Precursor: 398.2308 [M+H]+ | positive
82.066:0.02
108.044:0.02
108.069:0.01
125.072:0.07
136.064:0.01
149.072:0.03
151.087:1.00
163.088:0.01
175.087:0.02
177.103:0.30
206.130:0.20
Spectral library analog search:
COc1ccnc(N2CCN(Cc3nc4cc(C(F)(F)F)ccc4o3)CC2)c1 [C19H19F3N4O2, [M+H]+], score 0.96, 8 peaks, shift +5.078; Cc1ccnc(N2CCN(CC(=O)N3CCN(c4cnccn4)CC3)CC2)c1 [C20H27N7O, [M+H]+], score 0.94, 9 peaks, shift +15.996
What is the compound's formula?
C20H27N7O2
Exercise: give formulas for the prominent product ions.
206.130 C11H16N3O+, 177.103 C10H13N2O+, 151.087 C8H11N2O+
Molecular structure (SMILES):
COc1ccnc(N2CCN(CC(=O)N3CCN(c4cnccn4)CC3)CC2)c1
Instrument:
Bruker timsTOF Pro 2
CE:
40 eV
CCS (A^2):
195.9
